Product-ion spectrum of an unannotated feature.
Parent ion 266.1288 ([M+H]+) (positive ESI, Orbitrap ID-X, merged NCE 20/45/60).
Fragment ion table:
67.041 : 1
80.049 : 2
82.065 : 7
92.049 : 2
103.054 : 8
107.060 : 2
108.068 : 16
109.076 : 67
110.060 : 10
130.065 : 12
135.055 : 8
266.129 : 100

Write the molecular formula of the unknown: C16H15N3O
List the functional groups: amide; nitrile; benzene ring; pyridine
Proposed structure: Cc1ccncc1NC(=O)C(C)c1cccc(C#N)c1
